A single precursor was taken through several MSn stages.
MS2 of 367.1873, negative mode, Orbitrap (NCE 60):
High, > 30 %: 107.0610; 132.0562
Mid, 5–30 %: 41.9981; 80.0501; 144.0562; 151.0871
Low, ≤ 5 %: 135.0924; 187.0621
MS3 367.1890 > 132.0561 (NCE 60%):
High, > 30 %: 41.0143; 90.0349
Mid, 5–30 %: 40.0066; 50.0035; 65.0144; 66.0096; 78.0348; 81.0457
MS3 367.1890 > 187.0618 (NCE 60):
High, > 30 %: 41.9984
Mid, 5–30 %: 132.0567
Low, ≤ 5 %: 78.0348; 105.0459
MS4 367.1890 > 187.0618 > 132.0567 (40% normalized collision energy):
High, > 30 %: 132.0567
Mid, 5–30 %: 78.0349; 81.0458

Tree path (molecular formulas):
C19H23N6O2- -(C12H17N3O2)-> C7H6N3-
C19H23N6O2- -(C10H16N2O)-> C9H7N4O- -(C2HNO)-> C7H6N3-
{"adduct": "[M-H]-", "formula": "C19H24N6O2", "smiles": "C1(C)Cc2c(nn(CC)c2C(=O)NCc2nnc3ccc(C)cn23)C(C)O1"}
